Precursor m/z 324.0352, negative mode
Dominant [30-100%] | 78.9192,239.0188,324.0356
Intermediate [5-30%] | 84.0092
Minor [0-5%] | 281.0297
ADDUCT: [M-H]-
FORMULA: C13H16BrN3O2
SMILES: NC(=O)CC(=O)N1CCN(c2cccc(Br)c2)CC1
INSTRUMENT: Bruker timsTOF Pro 2
COLLISION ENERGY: stepped 20/40/60 eV
CCS: 173.8
